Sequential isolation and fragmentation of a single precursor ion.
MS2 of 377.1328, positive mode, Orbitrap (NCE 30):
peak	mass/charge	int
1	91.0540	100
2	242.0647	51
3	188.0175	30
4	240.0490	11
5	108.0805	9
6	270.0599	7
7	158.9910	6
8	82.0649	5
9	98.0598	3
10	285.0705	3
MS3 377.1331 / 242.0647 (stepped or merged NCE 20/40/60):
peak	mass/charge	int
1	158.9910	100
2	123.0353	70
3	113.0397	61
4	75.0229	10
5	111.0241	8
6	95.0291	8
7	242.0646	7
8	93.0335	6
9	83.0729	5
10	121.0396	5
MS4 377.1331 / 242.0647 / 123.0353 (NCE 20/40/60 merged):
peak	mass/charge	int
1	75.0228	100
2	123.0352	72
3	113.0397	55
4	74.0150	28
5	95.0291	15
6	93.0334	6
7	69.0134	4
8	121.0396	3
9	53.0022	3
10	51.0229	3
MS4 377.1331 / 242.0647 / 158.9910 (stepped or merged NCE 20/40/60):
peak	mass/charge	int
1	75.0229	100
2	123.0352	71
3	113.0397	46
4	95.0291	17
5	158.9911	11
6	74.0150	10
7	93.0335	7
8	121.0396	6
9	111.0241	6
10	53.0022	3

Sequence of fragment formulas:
C19H22FN2O3S+, minus C8H9NO gives C11H13FNO2S+, minus C8H4F gives C3H9NO2S+
C19H22FN2O3S+, minus C8H9NO gives C11H13FNO2S+, minus C5H9N gives C6H4FO2S+
Q: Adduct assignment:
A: [M+H]+
Q: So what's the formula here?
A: C19H21FN2O3S
Q: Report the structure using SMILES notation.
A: O=C(NCc1ccccc1)C1CCN(S(=O)(=O)c2ccccc2F)CC1
